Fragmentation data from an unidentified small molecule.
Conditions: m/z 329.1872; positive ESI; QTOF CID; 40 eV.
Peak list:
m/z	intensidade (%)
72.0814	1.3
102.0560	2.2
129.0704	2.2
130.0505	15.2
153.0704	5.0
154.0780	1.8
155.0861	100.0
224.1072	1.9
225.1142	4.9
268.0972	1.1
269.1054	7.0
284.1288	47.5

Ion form [M+H]+; neutral M computed as 329.1872 - 1.0073 = 328.1799.
Mass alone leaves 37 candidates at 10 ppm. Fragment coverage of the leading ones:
C10H26FN6O3P +3.4 ppm, 93%
C19H24N2O3 +3.8 ppm, 96%
C17H21FN6 -3.8 ppm, 62%
C9H22F2N8O3 +5.0 ppm, 95%
C11H28N4O5S +5.7 ppm, 90%
Fragment-based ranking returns C19H24N2O3; error = +3.8 ppm, RDBE = 9.
So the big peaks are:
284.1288 C17H18NO3+, loss of dimethylamine or ethylamine (C2H7N)
225.1142 C15H15NO+, loss of C4H10NO2
155.0861 C12H11+, loss of C7H14N2O3
153.0704 C12H9+, loss of C7H16N2O3
130.0505 C5H8NO3+, loss of C14H17N
Which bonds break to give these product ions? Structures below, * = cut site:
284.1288 *CCN(CC(=O)O)C(=O)C(C)c1ccc2ccccc2c1
155.0861 *C(C)c1ccc2ccccc2c1
153.0704 *C(C)c1ccc2ccccc2c1
Structure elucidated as CC(C(=O)N(CCN(C)C)CC(=O)O)c1ccc2ccccc2c1; its formula is C19H24N2O3.
Stereoisomers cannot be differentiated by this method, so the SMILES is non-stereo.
